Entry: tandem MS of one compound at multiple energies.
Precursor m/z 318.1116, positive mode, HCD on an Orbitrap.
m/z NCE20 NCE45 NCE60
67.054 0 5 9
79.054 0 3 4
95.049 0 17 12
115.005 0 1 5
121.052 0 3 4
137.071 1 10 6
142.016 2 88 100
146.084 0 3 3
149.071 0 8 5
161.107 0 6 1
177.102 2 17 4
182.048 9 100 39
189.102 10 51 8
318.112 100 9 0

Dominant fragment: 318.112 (C15H17ClN5O+) at low energy, 142.016 (C5H5ClN3+) at high energy.
- Selected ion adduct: [M+H]+
- For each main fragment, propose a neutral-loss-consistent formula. 189.102 C11H13N2O+; 182.048 C8H9ClN3+; 177.102 C10H13N2O+; 142.016 C5H5ClN3+
- Molecular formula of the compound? C15H16ClN5O
- Predicted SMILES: O=c1ccc(C2CC2)nn1CC1CN(c2ncc(Cl)cn2)C1
